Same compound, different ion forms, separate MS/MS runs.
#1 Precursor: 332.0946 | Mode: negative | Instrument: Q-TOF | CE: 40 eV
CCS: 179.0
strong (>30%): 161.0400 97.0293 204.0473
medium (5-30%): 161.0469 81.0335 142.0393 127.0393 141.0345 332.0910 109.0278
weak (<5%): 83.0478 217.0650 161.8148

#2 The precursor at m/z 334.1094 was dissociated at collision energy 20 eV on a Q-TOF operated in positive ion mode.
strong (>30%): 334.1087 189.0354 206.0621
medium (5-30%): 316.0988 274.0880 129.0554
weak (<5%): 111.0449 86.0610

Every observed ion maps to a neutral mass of 333.1019 from 332.0946 as [M-H]-, 333.1021 from 334.1094 as [M+H]+.
Q: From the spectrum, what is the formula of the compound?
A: C17H16FNO5
Q: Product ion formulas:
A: from the [M-H]- precursor, 204.0473 C11H7FNO2-; 141.0345 C10H5O-; 127.0393 C6H7O3-; 97.0293 C5H5O2-; 81.0335 C5H5O-
Q: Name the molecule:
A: 2-{3-[5-(4-fluorophenyl)furan-2-amido]oxolan-3-yl}acetic acid
Q: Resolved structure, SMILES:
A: O=C(O)CC1(NC(=O)c2ccc(-c3ccc(F)cc3)o2)CCOC1
